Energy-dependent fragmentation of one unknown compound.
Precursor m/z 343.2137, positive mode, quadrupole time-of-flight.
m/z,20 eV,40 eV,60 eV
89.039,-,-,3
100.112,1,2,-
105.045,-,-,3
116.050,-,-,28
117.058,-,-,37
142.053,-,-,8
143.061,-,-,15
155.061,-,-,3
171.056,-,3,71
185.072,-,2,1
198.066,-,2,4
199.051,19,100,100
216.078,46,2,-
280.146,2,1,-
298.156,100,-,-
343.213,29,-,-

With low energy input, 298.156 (C17H20N3O2+) is the prominent product ion; with high energy input, 199.051 (C11H7N2O2+) is.
adduct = [M+H]+
formula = C19H26N4O2
smiles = CCC(CC)(CNC(=O)c1ccc(-c2ccncc2)[nH]c1=O)N(C)C
